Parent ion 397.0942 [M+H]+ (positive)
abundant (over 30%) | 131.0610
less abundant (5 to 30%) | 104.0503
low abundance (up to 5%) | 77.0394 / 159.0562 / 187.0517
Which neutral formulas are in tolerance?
C17H15F3N4O2S (+0.4 ppm), C15H21FO9S (-5.3 ppm), C10H20Cl2F2N6O4 (-5.5 ppm); 215 CHNOPSFCl formulas within 10 ppm
Molecular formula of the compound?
C17H15F3N4O2S
Which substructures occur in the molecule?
amide, benzene ring, thiazole, trifluoromethyl
What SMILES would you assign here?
CCC(NC(=O)Cn1c(=O)cnc2ccccc21)c1nc(C(F)(F)F)cs1
MS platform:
Bruker timsTOF Pro 2
CE:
60 eV
Collision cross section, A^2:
180.5
